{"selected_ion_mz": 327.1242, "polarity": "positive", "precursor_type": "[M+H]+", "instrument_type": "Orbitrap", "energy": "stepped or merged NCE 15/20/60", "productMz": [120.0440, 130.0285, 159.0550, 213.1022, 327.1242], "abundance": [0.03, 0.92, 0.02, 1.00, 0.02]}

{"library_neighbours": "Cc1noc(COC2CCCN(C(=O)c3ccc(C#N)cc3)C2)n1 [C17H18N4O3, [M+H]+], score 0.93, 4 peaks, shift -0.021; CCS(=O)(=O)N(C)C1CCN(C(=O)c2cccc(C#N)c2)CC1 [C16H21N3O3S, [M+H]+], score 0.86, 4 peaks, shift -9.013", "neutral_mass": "326.1179", "formula": "C17H15FN4O2", "fragments": "213.1022 C13H13N2O+; 130.0285 C8H4NO+; 120.0440 C7H6NO+", "groups": "amide; nitrile; benzene ring; piperidine; pyrimidine; aryl fluoride", "smiles": "c1(F)cnc(OC2CCCN(C(=O)c3cccc(C#N)c3)C2)nc1"}
